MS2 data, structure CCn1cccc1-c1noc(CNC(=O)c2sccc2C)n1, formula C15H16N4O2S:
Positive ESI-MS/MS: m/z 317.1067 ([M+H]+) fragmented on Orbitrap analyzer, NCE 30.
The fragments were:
m/z	INTENSITY [%]
95.0726	2
125.0053	100
136.0867	23
154.0320	10
182.0271	5
